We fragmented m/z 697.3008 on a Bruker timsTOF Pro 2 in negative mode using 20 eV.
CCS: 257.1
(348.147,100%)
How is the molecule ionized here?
[2M-H]-
Write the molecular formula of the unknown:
C19H19N5O2
Annotated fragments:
348.147 C19H18N5O2-
Calc. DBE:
13
